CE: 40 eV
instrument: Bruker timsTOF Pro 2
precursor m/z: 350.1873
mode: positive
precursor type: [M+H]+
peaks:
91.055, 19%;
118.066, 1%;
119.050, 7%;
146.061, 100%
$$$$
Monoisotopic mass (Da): 349.1790. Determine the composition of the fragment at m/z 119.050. C8H7O+. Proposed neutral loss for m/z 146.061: C12H16N2O. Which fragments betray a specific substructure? 91.055 = benzyl/tropylium. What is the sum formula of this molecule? C21H23N3O2. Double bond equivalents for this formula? 12. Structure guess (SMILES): COc1ccc(CNC2CCN(C(=O)Cc3ccccc3)C2)cc1C#N.
